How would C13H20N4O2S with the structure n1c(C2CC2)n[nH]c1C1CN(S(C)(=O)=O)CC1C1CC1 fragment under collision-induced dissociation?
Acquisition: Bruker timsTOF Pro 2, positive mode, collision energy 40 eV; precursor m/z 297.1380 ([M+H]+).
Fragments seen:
# peak_mz,rel. int. (%)
110.0717,16
122.0719,9
123.0791,9
136.0873,21
148.0874,22
150.0908,5
160.0871,10
161.0943,6
162.1027,7
172.0876,6
174.1031,17
175.0984,9
176.1186,27
186.1032,5
188.1184,6
189.1139,100
190.1345,38
202.1344,5
203.1301,17
217.1456,6
